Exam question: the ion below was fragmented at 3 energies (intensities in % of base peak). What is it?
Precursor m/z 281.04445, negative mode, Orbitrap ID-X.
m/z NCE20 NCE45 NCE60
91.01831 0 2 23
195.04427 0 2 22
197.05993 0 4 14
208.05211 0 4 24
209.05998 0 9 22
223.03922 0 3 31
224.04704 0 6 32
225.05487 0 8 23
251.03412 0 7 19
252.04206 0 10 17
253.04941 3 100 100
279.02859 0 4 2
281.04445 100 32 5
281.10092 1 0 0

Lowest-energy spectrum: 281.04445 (C16H9O5-) on top. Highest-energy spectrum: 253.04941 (C15H9O4-) on top.
Name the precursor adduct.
[M-H]-
Propose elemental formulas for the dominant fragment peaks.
253.04941 C15H9O4-, 252.04206 C15H8O4-, 251.03412 C15H7O4-, 225.05487 C14H9O3-, 224.04704 C14H8O3-, 223.03922 C14H7O3-, 209.05998 C14H9O2-, 208.05211 C14H8O2-
Q: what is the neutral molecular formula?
C16H10O5
What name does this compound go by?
Pseudobaptigenin
Predicted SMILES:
O=c1c(-c2ccc3c(c2)OCO3)coc2cc(O)ccc12
Isolated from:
Trifolium pratense, Spatholobus suberectus, Dalbergia spruceana and others
